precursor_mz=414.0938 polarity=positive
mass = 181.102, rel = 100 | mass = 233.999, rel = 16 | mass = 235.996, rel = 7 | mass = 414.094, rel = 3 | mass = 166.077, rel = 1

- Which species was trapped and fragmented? [M+H]+
- Formula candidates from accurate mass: C12H27Cl2FN3O3PS (-1.6 ppm), C22H20ClNO3S (+3.1 ppm), C18H24NO4PS2 (-4.6 ppm), C21H9F2N7O (+6.9 ppm), C17H15N7O4S (-9.9 ppm); 220 CHNOPSFCl formulas within 10 ppm
- Formula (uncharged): C22H20ClNO3S
- Assigned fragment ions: 233.999 C8H9ClNO3S+, 181.102 C14H13+
- Substructures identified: amide; sulfone; benzene ring; aryl chloride
- Best-matching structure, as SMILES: CS(=O)(=O)c1ccc(Cl)c(C(=O)NC(Cc2ccccc2)c2ccccc2)c1
- Instrument: Bruker timsTOF Pro 2
- Which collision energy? 20 eV
- CCS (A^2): 195.8
